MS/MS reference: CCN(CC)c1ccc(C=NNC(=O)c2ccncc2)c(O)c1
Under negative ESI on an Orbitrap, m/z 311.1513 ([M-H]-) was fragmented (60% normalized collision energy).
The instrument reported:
- 30-100%: 41.9981 [CNO-]; 145.0402 [C8H5N2O-]
- 5-30%: 121.0403 [C6H5N2O-]; 147.0560 [C8H7N2O-]
